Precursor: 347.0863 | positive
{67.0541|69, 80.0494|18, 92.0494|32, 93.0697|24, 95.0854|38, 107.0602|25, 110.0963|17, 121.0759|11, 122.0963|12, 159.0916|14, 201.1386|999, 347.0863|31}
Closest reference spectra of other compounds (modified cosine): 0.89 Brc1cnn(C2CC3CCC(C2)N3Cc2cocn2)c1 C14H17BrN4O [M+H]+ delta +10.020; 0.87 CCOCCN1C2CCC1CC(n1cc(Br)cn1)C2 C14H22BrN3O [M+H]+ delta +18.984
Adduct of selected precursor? [M+H]+
Top-ranked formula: C16H19BrN4
Top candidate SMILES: c1c(Br)cnn1C1CC2CCC(C1)N2Cc1ccncc1
MS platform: Orbitrap ID-X
Collision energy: NCE 45
